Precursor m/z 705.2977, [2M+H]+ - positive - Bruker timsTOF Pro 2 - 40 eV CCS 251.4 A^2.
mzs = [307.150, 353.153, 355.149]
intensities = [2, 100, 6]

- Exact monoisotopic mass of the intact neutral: 352.1457
- what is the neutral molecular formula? C17H24N2O4S
- What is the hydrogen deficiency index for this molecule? 7
